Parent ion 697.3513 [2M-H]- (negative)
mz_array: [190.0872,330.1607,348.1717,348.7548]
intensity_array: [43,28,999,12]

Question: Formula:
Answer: C21H23N3O2
Question: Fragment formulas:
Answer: 348.1717 C21H22N3O2-, 190.0872 C11H12NO2-
Question: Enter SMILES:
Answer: CC(C)(C)c1ccc(O)c(NC(=O)c2cccc(Cn3ccnc3)c2)c1
Question: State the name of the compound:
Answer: N-(5-tert-butyl-2-hydroxyphenyl)-3-[(1H-imidazol-1-yl)methyl]benzamide
Question: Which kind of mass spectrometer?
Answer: Bruker timsTOF Pro 2
Question: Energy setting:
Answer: stepped 20/40/60 eV
Question: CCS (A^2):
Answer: 275.9
